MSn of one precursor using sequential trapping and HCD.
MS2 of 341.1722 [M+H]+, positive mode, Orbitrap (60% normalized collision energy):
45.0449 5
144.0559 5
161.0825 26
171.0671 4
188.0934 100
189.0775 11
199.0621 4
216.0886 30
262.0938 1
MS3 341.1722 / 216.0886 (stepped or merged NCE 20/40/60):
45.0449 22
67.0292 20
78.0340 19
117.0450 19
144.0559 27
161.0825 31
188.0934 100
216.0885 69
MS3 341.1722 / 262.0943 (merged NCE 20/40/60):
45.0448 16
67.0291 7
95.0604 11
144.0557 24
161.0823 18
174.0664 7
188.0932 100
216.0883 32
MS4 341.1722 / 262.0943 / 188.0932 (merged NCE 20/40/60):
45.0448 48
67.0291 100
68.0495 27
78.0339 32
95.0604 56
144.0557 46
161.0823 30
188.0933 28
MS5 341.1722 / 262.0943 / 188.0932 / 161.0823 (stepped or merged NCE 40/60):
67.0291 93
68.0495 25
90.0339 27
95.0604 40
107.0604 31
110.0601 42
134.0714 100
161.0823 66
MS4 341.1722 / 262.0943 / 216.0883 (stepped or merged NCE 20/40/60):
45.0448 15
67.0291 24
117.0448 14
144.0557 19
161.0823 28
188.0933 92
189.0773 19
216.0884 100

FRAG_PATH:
C17H21N6O2+, minus C7H11NO gives C10H10N5O+
C17H21N6O2+, minus C3H11O2 gives C14H10N6+, minus C5N gives C9H10N5+, minus CHN gives C8H9N4+
What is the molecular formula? C17H20N6O2. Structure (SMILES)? Cc1cc(Nc2cc(N)ncn2)c(=O)n2c1C(=O)NC21CCCCC1. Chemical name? Tomivosertib.
